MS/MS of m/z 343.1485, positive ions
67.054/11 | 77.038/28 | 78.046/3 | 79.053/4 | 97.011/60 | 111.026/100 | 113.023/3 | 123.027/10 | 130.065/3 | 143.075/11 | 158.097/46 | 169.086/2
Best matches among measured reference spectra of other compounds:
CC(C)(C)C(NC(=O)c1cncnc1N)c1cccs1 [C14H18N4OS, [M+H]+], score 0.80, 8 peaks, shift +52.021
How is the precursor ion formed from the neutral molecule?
[M+H]+
Which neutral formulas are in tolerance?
C19H22N2O2S (+3.0 ppm), C16H21ClF2N4 (-3.1 ppm), C10H21F2N6O3P (+9.2 ppm); 65 CHNOPSFCl formulas within 10 ppm
Elemental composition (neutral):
C19H22N2O2S
Key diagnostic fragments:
130.065 = indolylmethyl (quinolinium); 77.038 = phenyl
In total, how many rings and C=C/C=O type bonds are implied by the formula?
10
Top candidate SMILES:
CCc1cccc2c(CC(=O)NC(CCO)c3cccs3)c[nH]c12
Instrument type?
Bruker timsTOF Pro 2
Collision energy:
60 eV
CCS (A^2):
177.5
